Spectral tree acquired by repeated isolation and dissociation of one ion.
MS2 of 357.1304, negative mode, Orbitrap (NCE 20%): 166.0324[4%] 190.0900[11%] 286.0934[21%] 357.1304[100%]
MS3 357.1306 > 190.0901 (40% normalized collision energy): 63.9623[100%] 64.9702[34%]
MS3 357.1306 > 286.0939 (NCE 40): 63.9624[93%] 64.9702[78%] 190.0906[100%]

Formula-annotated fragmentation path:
C16H25N2O3S2- -(C8H9NOS)-> C8H16NO2S-
C16H25N2O3S2- -(C3H5NO)-> C13H20NO2S2-
Adduct: [M-H]-
Formula: C16H26N2O3S2
Smiles: CC(=O)NCCc1ccc(S(=O)(=O)NC2CCCCCCC2)s1
